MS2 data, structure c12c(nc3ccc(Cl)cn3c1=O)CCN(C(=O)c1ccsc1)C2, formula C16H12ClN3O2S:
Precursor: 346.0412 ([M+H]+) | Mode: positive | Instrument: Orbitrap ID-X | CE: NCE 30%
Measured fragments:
<peaks>
• [219.0319,100] (C11H8ClN2O+)
• [207.0319,94] (C10H8ClN2O+)
• [110.9897,83] (C5H3OS+)
• [346.0409,57] (C16H13ClN3O2S+)
• [191.0369,8] (C10H8ClN2+)
• [165.0214,6] (C8H6ClN2+)
• [237.0427,2]
• [193.0525,2] (C10H10ClN2+)
</peaks>
